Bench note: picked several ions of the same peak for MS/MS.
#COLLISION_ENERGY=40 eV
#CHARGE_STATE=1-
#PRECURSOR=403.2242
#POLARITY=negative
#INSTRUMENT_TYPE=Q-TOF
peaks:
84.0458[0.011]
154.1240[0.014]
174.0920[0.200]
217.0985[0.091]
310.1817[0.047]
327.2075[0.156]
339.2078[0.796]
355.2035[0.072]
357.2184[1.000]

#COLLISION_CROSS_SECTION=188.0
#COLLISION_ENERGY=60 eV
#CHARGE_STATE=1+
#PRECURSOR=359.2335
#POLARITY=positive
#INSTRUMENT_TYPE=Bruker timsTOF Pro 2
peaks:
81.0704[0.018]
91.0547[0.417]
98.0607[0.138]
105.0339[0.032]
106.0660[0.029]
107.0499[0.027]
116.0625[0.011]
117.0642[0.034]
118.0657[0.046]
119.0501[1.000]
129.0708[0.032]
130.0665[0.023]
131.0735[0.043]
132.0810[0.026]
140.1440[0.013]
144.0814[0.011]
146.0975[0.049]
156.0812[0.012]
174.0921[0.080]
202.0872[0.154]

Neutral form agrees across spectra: 358.2260 from 403.2242 as [M+HCOO]-; 358.2262 from 359.2335 as [M+H]+.
formula: C21H30N2O3
fragments: from the [M+H]+ precursor, 202.0872 C12H12NO2+, 174.0921 C11H12NO+, 119.0501 C8H7O+, 98.0607 C5H8NO+, 91.0547 C7H7+
smiles: O=C(NCC1(CCO)CCCCC1)c1cccc(CN2CCCC2=O)c1
